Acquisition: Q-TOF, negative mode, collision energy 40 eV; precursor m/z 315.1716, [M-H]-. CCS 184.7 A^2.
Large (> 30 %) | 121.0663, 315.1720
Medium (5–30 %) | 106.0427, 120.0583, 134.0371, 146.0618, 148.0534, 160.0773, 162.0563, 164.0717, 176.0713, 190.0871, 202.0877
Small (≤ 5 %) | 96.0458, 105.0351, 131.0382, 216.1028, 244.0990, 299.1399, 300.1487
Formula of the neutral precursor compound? C18H24N2O3
Can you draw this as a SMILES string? CCc1cc(C(=O)N2CCC(C(=O)N3CCCC3)C2)ccc1O
